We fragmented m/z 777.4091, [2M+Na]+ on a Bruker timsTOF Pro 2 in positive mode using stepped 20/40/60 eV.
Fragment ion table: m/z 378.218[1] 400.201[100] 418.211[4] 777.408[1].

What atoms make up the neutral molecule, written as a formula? C23H27N3O2. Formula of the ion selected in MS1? C46H54N6NaO4+.
